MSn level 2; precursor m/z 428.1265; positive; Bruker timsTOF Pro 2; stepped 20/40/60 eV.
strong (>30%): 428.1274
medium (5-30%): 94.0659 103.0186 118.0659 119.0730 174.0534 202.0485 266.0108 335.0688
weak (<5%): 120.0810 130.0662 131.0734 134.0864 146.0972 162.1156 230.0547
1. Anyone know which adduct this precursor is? [M+H]+
2. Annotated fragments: 335.0688 C13H14F3N2O3S+, 202.0485 C9H7F3NO+, 174.0534 C8H7F3N+
3. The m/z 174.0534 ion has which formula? C8H7F3N+
4. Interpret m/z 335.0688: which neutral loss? C6H7N
5. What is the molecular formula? C19H20F3N3O3S
6. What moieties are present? amide, aniline nitrogen, sulfonamide, benzene ring, pyrrolidine, trifluoromethyl
7. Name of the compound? 4-{[3-(phenylamino)pyrrolidin-1-yl]sulfonyl}-N-(2,2,2-trifluoroethyl)benzamide
8. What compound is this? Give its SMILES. O=C(NCC(F)(F)F)c1ccc(S(=O)(=O)N2CCC(Nc3ccccc3)C2)cc1
